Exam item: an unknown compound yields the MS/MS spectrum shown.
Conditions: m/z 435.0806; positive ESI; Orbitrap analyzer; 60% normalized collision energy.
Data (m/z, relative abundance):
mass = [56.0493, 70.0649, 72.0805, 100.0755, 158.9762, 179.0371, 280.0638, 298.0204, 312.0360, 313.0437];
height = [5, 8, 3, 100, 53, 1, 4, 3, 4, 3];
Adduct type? [M+H]+
What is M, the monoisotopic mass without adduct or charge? 434.0735
Q: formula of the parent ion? C20H21Cl2N4OS+
Determine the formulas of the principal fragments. 158.9762 C7H5Cl2+; 100.0755 C5H10NO+; 70.0649 C4H8N+
Fragment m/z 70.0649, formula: C4H8N+
State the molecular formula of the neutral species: C20H20Cl2N4OS
Rings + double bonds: 12
Substructure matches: tertiary amine, thioether, benzene ring, morpholine, aryl chloride
Can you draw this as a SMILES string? Clc1cccc(Cl)c1CSc1nnc(CN2CCOCC2)n1-c1ccccc1
